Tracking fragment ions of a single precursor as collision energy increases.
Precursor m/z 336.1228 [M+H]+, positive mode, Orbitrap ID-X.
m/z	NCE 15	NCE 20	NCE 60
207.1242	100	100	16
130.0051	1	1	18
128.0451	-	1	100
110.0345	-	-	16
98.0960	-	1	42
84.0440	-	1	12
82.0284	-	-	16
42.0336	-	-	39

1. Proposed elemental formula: C15H18ClN5O2
2. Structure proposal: Cn1cc(C(=O)N2CCC(COc3ccncc3Cl)CC2)nn1
